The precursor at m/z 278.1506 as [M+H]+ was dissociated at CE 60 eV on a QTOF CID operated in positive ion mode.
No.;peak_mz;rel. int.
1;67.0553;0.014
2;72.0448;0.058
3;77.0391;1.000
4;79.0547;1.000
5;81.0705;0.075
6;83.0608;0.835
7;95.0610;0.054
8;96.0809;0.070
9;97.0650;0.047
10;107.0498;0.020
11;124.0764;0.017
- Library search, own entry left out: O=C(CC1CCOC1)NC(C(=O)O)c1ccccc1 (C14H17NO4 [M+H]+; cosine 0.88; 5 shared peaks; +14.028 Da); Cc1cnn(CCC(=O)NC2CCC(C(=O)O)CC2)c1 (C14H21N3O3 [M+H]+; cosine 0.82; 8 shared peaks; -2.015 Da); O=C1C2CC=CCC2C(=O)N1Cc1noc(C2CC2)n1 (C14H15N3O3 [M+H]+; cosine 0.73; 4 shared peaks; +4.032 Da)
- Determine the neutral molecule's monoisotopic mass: 277.1426
- Formulas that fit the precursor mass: C14H19N3O3 (+2.5 ppm), C12H21F2N3S (+3.2 ppm), C13H24ClNO3 (-4.1 ppm), C8H20N7O2P (+6.2 ppm), C12H16FN7 (-6.5 ppm); 12 CHNOPSFCl formulas within 10 ppm
- what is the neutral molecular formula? C14H19N3O3
- Which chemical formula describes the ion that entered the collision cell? C14H20N3O3+
- Structure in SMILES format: Cc1cnn(CCC(=O)NC2CC(C(=O)O)C3CC23)c1
